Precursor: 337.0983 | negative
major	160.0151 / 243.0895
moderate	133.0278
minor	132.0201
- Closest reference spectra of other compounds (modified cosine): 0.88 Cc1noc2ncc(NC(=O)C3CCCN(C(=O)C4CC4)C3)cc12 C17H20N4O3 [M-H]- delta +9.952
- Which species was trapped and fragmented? [M-H]-
- Monoisotopic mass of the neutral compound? 338.1049
- Give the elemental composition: C14H18N4O4S
- Which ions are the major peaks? 243.0895 C12H11N4O2-; 160.0151 C7H2N3O2-
- Substructure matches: amide, sulfonamide, pyridine, piperidine
- Structure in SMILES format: Cc1noc2ncc(NC(=O)C3CCCN(S(C)(=O)=O)C3)cc12
- MS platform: Bruker timsTOF Pro 2
- CE: 40 eV
- CCS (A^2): 178.2
